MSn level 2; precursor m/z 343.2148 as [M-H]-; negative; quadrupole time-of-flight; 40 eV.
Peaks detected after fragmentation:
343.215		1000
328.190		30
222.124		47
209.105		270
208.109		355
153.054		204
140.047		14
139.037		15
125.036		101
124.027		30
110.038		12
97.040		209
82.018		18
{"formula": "C19H28N4O2", "groups": "amide, phenol, secondary amine, benzene ring, pyrazole", "smiles": "CCC(CC)(CNC(=O)c1cc(O)n(C)n1)NC(C)c1ccccc1"}
